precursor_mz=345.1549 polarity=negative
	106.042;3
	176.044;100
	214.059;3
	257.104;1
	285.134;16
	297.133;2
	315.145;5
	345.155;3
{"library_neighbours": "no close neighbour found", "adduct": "[M-H]-", "candidate_formulas": "C10H27N4O7P (+1.3 ppm), C15H21F3N4O2 (+1.5 ppm), C13H18N10O2 (+2.2 ppm), C10H22ClF3N8 (+4.0 ppm), C13H23FN6O2S (+10.0 ppm); 59 CHNOPSFCl formulas within 10 ppm", "formula": "C15H21F3N4O2", "smiles": "Cc1cc(C(F)(F)F)nc(NCC2(CO)COCC3CCCN32)n1", "instrument": "Bruker timsTOF Pro 2", "collision_energy": "40 eV", "ccs": "181.1"}
